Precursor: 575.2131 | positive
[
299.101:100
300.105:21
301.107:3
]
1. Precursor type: [2M+Na]+
2. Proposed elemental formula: C14H16N2O4
3. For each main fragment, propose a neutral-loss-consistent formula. 299.101 C14H16N2NaO4+
4. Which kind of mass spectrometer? Bruker timsTOF Pro 2
5. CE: 40 eV
6. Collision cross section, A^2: 219.2
